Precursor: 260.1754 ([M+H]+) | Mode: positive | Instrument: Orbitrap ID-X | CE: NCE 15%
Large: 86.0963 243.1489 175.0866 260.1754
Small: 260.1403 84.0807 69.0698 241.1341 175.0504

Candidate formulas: C15H21N3O (-1.3 ppm), C10H21F4N3 (+3.7 ppm), C8H18FN9 (+4.6 ppm). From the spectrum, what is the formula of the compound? C15H21N3O. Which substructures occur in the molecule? methoxy, primary amine, aniline nitrogen, benzene ring, pyridine. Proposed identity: Primaquine. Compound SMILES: COc1cc(NC(C)CCCN)c2ncccc2c1.
